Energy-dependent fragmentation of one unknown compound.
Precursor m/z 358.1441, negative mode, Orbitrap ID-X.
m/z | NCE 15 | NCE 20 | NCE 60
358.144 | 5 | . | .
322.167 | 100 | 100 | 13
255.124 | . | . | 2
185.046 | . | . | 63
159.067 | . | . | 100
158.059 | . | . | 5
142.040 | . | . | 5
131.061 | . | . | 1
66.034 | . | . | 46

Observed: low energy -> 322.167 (C18H20N5O-) base peak; high energy -> 159.067 (C8H7N4-) base peak.
Adduct	[M+Cl]-
Fragments	322.167 C18H20N5O-, 185.046 C9H5N4O-, 159.067 C8H7N4-, 66.034 C4H4N-
Formula	C18H21N5O
Smiles	[nH]1ncnc1-c1cccc(NC(=O)C(CC(C)C)n2cccc2)c1
